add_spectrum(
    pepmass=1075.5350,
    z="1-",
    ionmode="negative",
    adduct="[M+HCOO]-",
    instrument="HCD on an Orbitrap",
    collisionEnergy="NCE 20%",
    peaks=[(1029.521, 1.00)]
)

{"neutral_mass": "1030.5349", "formula": "C51H82O21", "precursor_ion": "C52H83O23-", "class": "Lipids and lipid-like molecules > Steroids and steroid derivatives > Steroidal glycosides", "np_class": "Terpenoids > Steroids", "smiles": "C1CC(OC2OC(CO)C(OC3OC(C)C(O)C(O)C3O)C(O)C2OC2OC(C)C(O)C(O)C2O)CC2=CCC3C(CCC4(C)C3CC3OC(CCC(C)COC5OC(CO)C(O)C(O)C5O)=C(C)C34)C12C", "name": "Pseudoprotodioscin", "reported_from": "Smilax china, Dioscorea panthaica, Smilax stans, Asparagus cochinchinensis and others"}
